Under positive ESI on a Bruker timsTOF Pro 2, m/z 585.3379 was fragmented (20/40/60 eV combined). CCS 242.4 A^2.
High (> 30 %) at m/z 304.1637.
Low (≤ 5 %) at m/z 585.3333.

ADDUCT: [2M+Na]+
NEUTRAL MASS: 281.1739
FORMULA: C14H23N3O3
